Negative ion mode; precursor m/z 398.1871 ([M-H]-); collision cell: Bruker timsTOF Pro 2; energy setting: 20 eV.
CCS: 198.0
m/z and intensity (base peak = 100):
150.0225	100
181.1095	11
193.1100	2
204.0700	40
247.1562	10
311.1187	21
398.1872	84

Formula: C17H29N5O4S
Precursor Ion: C17H28N5O4S-
Smiles: C1C(S(=O)(=O)N2CCOCC2)CCCN1C(=O)Nc1cnn(C(C)(C)C)c1
